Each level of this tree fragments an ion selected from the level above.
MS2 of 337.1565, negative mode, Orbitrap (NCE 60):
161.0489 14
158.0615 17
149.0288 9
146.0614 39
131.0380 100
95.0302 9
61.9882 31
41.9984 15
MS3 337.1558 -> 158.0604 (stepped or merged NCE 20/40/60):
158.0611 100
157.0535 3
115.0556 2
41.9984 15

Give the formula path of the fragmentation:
C20H21N2O3- -(C10H13NO2)-> C10H8NO-
{"adduct": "[M-H]-", "formula": "C20H22N2O3", "smiles": "CNC(=O)c1cccc(CCNC(=O)c2cccc3c2CCOC3)c1"}
